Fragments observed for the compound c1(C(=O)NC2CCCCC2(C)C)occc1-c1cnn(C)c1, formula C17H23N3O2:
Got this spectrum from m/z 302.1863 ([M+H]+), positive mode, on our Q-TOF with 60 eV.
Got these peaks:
DOMINANT (> 30 %) | 119.061 [C7H7N2+]; 134.024 [C7H4NO2+]; 175.051 [C9H7N2O2+]
INTERMEDIATE (5–30 %) | 78.034 [C5H4N+]; 92.050 [C6H6N+]; 106.029 [C6H4NO+]; 147.055 [C8H7N2O+]; 160.027 [C8H4N2O2+]
